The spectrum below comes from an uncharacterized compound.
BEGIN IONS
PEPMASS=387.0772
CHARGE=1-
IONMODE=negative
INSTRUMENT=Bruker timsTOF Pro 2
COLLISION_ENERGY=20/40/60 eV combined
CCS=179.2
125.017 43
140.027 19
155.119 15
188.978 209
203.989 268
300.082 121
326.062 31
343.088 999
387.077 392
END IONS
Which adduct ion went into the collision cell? [M-H]-. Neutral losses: CO2 (carbon dioxide) to 343.088. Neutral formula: C16H21ClN2O5S. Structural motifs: carboxylic acid, amide, sulfonamide, benzene ring, aryl chloride. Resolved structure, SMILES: c1c(Cl)cc(C(=O)O)c(C)c1S(=O)(=O)N1CCCC(CC(N)=O)CC1. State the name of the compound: 3-{[4-(carbamoylmethyl)azepan-1-yl]sulfonyl}-5-chloro-2-methylbenzoic acid.
